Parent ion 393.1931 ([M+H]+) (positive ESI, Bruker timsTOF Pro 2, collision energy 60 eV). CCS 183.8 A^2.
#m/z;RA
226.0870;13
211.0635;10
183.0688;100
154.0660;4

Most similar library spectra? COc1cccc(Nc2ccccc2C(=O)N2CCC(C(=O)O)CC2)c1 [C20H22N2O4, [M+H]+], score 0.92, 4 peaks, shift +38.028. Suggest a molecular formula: C22H24N4O3. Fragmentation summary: 226.0870 C14H12NO2+; 154.0660 C11H8N+. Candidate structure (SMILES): c1c(Nc2ccccc2C(=O)N2CCOC(Cn3cccn3)C2)cccc1OC.
